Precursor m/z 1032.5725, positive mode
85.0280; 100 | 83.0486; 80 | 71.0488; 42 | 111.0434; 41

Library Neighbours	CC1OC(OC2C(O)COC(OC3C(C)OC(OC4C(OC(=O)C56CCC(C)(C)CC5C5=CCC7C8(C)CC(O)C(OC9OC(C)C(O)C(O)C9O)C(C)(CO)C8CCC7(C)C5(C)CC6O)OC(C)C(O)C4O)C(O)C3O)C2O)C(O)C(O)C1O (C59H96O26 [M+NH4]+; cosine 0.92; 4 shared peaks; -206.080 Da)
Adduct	[M+NH4]+
Formula	C51H82O20
Fragments	85.0280 C4H5O2+, 83.0486 C5H7O+, 71.0488 C4H7O+
Class	Lipids and lipid-like molecules > Steroids and steroid derivatives
Np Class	Terpenoids / Steroids
Name	Formosanin C
Smiles	C1(OC2OC(C)C(O)C(O)C2O)C(OC2CCC3(C)C(=CCC4C3CCC3(C)C4CC4OC5(CCC(C)CO5)C(C)C43)C2)OC(CO)C(OC2OC(C)C(OC3OC(C)C(O)C(O)C3O)C(O)C2O)C1O
Reported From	Paris polyphylla, Trachycarpus wagnerianus, Trachycarpus fortunei, Dioscorea japonica and others
Instrument	Orbitrap ID-X
Collision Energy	NCE 60
